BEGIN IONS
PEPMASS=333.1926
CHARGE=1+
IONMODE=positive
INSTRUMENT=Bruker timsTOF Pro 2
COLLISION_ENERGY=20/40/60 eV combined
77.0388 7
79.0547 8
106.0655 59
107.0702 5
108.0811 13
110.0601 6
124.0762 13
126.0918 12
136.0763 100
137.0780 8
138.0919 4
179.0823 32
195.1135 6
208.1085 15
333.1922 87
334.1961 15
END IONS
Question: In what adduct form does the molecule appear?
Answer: [M+H]+
Question: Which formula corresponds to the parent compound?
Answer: C17H24N4O3
Question: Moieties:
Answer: methoxy; urea; pyridine
Question: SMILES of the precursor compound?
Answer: COc1nc(C)ccc1CNC(=O)NCc1c(CC)noc1CC
